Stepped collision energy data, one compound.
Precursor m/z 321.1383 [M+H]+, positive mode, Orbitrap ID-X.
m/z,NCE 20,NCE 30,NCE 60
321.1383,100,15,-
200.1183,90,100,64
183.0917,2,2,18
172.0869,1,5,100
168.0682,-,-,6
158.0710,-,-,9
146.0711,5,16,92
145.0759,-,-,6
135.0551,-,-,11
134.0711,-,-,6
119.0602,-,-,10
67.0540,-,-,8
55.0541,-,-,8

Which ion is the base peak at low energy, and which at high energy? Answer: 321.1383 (C15H21N4O2S+) and 172.0869 (C10H10N3+), respectively.
Question: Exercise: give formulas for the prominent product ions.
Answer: 200.1183 C12H14N3+; 183.0917 C12H11N2+; 172.0869 C10H10N3+; 146.0711 C8H8N3+; 119.0602 C7H7N2+
Question: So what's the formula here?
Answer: C15H20N4O2S
Question: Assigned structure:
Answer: Cc1ccc(C#N)c(N2CCCC(NS(=O)(=O)C3CC3)C2)n1
